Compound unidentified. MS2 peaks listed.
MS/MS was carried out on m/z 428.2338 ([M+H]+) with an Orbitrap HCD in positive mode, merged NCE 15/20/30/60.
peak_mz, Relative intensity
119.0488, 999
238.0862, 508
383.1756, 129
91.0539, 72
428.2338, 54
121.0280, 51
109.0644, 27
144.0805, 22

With [M+H]+ as the ion type, we get M = 428.2338 - 1.0073 = 427.2265.
42 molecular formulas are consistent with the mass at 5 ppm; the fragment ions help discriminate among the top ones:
C19H31ClFN7O +0.6 ppm, 100%
C27H29N3O2 +1.3 ppm, 100%
C24H30FN3O3 -1.4 ppm, 100%
C17H27F2N9O2 +2.2 ppm, 100%
Candidate C27H29N3O2 preferred (+1.3 ppm, RDBE 15); candidates such as C24H30FN3O3 achieve the same coverage only with more heteroatom kinds.
Fragment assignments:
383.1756 C25H23N2O2+, loss of dimethylamine or ethylamine (C2H7N)
238.0862 C15H12NO2+, loss of C12H18N2
119.0488 C8H7O+, loss of C19H23N3O
91.0539 C7H7+, loss of C20H23N3O2; benzyl/tropylium
The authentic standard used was Mozavaptan, C27H29N3O2, SMILES Cc1ccccc1C(=O)Nc1ccc(C(=O)N2CCCC(N(C)C)c3ccccc32)cc1.
